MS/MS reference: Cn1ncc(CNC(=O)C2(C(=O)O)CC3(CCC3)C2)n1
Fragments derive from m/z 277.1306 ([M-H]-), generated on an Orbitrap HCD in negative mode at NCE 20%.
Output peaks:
over 30%: 138.092 233.141
5 to 30%: 66.009 94.041
up to 5%: 82.041 277.131
